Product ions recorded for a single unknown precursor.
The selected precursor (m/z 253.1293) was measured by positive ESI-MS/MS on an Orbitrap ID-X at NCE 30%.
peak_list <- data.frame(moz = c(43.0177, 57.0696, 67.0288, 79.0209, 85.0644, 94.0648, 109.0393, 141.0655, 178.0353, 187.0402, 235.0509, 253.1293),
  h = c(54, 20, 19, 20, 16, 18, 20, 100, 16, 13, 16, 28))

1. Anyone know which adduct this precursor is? [M+H]+
2. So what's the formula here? C11H16N4O3
3. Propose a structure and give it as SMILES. CC1(Cn2cc(C(=O)NC3COC3)nn2)COC1
